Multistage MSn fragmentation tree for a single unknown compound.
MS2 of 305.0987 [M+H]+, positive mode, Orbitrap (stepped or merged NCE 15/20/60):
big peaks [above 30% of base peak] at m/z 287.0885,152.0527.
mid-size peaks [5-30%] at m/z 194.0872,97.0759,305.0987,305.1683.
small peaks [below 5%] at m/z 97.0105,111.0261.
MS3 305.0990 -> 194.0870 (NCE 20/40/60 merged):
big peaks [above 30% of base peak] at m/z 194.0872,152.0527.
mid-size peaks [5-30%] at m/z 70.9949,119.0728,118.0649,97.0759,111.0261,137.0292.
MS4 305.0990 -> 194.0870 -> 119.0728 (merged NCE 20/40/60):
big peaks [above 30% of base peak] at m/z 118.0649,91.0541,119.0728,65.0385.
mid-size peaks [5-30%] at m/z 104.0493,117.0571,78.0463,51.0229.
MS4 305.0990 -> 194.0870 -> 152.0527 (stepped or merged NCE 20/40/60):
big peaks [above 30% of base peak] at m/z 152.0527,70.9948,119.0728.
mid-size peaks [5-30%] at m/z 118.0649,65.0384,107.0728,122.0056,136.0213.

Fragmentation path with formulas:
C12H21N2O3S2+ -(C2H7O3S)-> C10H14N2S+ -(C2H4N)-> C8H10NS+
Q: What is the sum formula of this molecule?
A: C12H20N2O3S2
Q: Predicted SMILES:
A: C1CN(CC(O)c2cccs2)CCN1S(=O)(=O)CC
